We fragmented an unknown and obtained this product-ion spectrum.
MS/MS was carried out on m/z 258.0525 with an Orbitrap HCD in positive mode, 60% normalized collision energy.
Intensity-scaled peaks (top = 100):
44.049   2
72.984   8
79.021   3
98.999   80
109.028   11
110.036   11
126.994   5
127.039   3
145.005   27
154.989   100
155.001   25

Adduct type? [M+H]+. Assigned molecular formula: C11H12ClNO4. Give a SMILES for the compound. CN(CCC(=O)O)C(=O)c1cc(O)ccc1Cl.
